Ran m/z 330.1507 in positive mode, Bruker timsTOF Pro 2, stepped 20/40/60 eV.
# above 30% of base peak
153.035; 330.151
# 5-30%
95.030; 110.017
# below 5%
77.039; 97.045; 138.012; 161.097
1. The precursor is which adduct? [M+H]+
2. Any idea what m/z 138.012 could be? C7H3FO2+
3. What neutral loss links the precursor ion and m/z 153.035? C11H15NO
4. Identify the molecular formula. C19H20FNO3
5. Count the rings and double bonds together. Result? 10
6. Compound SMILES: COc1ccccc1C1CCN(C(=O)c2cc(F)ccc2OC)C1
7. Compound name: 1-(5-fluoro-2-methoxybenzoyl)-3-(2-methoxyphenyl)pyrrolidine
